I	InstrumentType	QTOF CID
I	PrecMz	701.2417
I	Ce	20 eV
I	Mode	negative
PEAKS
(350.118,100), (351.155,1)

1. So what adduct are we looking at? [2M-H]-
2. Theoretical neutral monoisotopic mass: 351.1253
3. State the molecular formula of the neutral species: C16H21N3O4S
4. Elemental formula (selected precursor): C32H41N6O8S2-
5. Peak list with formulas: 350.118 C16H20N3O4S-
